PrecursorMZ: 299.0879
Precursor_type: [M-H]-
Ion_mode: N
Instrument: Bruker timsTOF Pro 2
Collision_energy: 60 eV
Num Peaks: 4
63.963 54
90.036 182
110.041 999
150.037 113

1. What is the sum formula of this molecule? C13H17FN2O3S
2. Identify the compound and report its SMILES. CN(CC(=O)Nc1cccc(F)c1)C1CCS(=O)(=O)C1
